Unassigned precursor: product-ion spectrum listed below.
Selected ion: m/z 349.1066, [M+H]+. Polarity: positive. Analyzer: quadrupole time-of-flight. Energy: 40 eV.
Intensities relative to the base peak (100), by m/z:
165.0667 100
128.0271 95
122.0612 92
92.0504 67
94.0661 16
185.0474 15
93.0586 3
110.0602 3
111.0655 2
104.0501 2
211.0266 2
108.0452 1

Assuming [M+H]+, subtracting the adduct gives 349.1066 - 1.0073 = 348.0993 Da for the neutral.
106 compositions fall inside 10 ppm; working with C16H17ClN4O3 (+1.2 ppm; RDBE 10).
Assigned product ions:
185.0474 C8H10ClN2O+, loss of C8H8N2O2
165.0667 C8H9N2O2+, loss of C8H9ClN2O
128.0271 C6H7ClN+, loss of C10H11N3O3
122.0612 C7H8NO+, loss of C9H10ClN3O2
110.0602 C6H8NO+, loss of C10H10ClN3O2
94.0661 C6H8N+, loss of C10H10ClN3O3
93.0586 C6H7N+, loss of C10H11ClN3O3
92.0504 C6H6N+, loss of C10H12ClN3O3
Annotation: COc1ncccc1CNC(=O)NCC(=O)Nc1ccc(Cl)cc1, C16H17ClN4O3
